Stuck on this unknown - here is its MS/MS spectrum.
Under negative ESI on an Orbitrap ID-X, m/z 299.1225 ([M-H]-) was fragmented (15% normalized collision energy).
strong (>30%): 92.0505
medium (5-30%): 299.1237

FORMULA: C17H20N2OS
SMILES: O=C(NCC1(c2cccs2)CCCC1)Nc1ccccc1
